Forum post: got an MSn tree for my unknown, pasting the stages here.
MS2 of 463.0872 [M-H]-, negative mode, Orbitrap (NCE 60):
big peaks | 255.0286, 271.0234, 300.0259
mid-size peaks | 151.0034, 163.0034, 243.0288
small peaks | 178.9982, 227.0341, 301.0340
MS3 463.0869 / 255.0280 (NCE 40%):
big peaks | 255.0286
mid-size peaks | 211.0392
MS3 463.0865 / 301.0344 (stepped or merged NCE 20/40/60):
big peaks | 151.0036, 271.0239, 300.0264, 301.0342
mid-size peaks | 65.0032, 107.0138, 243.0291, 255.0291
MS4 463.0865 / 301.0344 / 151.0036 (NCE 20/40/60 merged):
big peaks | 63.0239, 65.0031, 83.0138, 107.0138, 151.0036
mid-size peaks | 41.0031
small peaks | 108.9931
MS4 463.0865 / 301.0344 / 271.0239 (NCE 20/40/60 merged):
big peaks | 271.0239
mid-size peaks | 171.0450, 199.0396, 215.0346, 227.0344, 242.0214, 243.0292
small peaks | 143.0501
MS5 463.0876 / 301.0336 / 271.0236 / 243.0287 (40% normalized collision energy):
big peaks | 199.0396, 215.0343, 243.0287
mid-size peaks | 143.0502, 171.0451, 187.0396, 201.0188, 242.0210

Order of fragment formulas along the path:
C21H19O12-, minus C7H12O7 gives C14H7O5-
C21H19O12-, minus C6H10O5 gives C15H9O7-, minus CH2O gives C14H7O6-, minus CO gives C13H7O5-
{"formula": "C21H20O12", "np_class": "Shikimates and Phenylpropanoids / Flavonoids", "smiles": "O=c1c(OC2OC(CO)C(O)C(O)C2O)c(-c2ccc(O)c(O)c2)oc2cc(O)cc(O)c12"}
